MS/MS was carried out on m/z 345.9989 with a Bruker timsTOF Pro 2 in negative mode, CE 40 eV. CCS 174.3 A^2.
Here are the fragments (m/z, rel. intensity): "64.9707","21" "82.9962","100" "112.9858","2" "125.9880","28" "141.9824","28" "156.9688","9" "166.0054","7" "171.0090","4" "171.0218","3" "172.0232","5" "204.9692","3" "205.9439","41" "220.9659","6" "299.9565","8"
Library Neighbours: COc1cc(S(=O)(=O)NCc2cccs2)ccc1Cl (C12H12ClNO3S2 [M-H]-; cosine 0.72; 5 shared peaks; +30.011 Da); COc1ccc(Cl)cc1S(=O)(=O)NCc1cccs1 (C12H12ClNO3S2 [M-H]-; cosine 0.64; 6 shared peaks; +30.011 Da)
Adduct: [M-H]-
Formula: C13H14ClNO4S2
Groups: methoxy; sulfonamide; benzene ring; thiophene; aryl chloride
Smiles: COc1cc(S(=O)(=O)NCc2cccs2)c(OC)cc1Cl
